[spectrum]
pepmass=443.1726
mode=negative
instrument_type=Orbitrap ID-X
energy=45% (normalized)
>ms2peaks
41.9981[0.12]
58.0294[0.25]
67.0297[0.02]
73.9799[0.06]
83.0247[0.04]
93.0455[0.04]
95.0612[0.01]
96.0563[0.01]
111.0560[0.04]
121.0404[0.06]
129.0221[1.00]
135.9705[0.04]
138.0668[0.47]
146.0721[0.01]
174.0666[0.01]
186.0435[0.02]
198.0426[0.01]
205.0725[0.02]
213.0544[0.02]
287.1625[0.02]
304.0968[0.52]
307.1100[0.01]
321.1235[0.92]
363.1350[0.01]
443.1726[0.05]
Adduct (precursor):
[M-H]-
Molecular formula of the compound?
C20H25ClN8O2
Structure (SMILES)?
CCc1n[nH]c(C(=O)N2CC(NC(=O)CCc3cn[nH]c3)C(c3cnn(C)c3)C2)c1Cl
